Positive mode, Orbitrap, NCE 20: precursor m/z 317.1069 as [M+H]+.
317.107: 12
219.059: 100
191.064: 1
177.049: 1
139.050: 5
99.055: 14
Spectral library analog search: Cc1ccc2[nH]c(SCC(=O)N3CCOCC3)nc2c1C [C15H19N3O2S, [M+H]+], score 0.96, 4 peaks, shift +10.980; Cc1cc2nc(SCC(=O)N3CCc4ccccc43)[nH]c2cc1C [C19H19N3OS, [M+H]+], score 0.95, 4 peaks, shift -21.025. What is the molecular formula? C15H16N4O2S. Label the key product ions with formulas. 219.059 C11H11N2OS+; 139.050 C6H7N2O2+; 99.055 C4H7N2O+. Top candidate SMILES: Cc1cc(NC(=O)CSc2nc3cc(C)c(C)cc3[nH]2)no1.
